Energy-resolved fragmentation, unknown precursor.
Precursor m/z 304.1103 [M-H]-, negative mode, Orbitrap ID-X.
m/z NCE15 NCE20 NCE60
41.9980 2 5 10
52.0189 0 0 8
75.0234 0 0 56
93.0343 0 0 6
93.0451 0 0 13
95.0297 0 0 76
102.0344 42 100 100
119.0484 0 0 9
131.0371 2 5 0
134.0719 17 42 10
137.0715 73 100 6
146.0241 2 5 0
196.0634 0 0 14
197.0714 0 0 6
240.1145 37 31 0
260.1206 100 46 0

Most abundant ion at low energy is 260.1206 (C14H15FN3O-); at high energy it is 102.0344 (C7H4N-).
fragments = 260.1206 C14H15FN3O-; 240.1145 C14H14N3O-; 137.0715 C7H9N2O-; 134.0719 C7H8N3-; 102.0344 C7H4N-; 95.0297 C6H4F-; 93.0451 C5H5N2-; 75.0234 C6H3-
formula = C15H16FN3O3
smiles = c1cccc(F)c1C(NC(=O)c1c(C)nn(C)c1C)C(=O)O
